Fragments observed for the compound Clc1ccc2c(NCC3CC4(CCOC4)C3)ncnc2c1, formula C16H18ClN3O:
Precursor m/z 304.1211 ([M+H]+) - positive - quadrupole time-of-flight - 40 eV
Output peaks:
30-100%:
180.0329 [C8H7ClN3+]
5-30%:
304.1215 [C16H19ClN3O+] 220.0643 [C11H11ClN3+] 163.0064 [C8H4ClN2+] 95.0860 [C7H11+]
0-5%:
192.0331 [C9H7ClN3+] 91.0549 [C7H7+] 79.0551 [C6H7+]
